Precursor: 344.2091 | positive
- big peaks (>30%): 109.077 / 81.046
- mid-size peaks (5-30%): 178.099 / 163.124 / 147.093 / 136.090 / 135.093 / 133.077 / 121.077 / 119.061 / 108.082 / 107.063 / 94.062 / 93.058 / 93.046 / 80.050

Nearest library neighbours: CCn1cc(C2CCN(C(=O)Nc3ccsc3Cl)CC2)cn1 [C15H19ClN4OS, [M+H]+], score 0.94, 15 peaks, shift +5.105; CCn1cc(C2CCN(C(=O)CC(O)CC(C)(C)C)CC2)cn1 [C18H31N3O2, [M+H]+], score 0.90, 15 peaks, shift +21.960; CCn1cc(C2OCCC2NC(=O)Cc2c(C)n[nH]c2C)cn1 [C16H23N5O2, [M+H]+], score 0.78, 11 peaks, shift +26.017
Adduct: [M+H]+
exact_mass_neutral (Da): 343.2008
Composition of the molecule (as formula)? C18H25N5O2
Main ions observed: 135.093 C8H11N2+, 109.077 C6H9N2+, 81.046 C4H5N2+
Structural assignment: CCn1cc(C2CCN(C(=O)Nc3c(C)noc3C3CC3)CC2)cn1
MS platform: Bruker timsTOF Pro 2
Which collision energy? 60 eV
CCS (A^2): 189.1
